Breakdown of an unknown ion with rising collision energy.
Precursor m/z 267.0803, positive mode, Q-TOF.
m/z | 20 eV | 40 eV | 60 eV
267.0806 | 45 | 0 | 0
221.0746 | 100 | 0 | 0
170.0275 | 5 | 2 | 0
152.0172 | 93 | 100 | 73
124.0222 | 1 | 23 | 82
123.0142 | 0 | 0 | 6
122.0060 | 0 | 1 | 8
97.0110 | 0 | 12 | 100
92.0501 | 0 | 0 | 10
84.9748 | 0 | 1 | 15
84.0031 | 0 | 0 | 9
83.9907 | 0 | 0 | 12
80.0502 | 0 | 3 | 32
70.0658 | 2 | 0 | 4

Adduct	[M+H]+
Fragments	221.0746 C11H13N2OS+, 152.0172 C7H6NOS+, 124.0222 C6H6NS+, 92.0501 C6H6N+, 83.9907 C3H2NS+, 80.0502 C5H6N+
Formula	C12H14N2O3S
Name	(2R)-1-(2-cyclopropyl-1,3-thiazole-4-carbonyl)pyrrolidine-2-carboxylic acid
Smiles	O=C(O)C1CCCN1C(=O)c1csc(C2CC2)n1
